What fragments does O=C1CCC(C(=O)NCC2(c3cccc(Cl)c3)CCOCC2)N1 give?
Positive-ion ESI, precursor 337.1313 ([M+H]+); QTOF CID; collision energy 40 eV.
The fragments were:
84.045 100 C4H6NO+
125.016 51 C7H6Cl+
163.031 41 C10H8Cl+
191.063 20 C12H12Cl+
165.047 17 C10H10Cl+
156.094 13 C12H12+
139.032 9 C8H8Cl+
149.015 7 C9H6Cl+
Ion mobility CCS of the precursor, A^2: 175.3
